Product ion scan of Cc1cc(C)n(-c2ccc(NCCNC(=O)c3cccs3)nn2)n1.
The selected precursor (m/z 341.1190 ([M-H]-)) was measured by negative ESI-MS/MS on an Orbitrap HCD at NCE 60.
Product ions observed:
**w (up to 5%)** 95.0609 [C5H7N2-]
**m (5 to 30%)** 188.0933 [C9H10N5-]
**s (over 30%)** 41.9980 [CNO-] 82.9955 [C4H3S-]
